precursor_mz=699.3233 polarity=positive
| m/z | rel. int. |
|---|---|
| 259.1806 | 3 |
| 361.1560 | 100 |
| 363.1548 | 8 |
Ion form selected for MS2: [2M+Na]+
Enter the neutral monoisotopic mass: 338.1664
Molecular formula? C17H26N2O3S
2D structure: CCN(C(=O)NCc1ccc2c(c1)CCC2)C(C)CS(C)(=O)=O
Instrument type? Bruker timsTOF Pro 2
Energy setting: 40 eV
CCS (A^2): 255.7
